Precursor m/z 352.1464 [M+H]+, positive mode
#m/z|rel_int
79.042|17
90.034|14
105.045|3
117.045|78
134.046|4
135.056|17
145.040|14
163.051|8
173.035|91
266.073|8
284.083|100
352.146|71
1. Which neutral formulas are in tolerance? C13H23F5NO2P (+1.3 ppm), C14H26ClN3O3S (+2.2 ppm), C20H18FN3O2 (+2.3 ppm), C12H25F3NO5P (-8.9 ppm); 69 CHNOPSFCl formulas within 10 ppm
2. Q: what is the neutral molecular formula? C20H18FN3O2
3. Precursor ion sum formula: C20H19FN3O2+
4. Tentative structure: O=C(c1coc(-c2cccnc2)n1)N(c1ccc(F)cc1)C1CCCC1
5. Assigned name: N-cyclopentyl-N-(4-fluorophenyl)-2-(pyridin-3-yl)-1,3-oxazole-4-carboxamide
6. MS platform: Bruker timsTOF Pro 2
7. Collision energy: 20/40/60 eV combined
8. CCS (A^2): 184.3
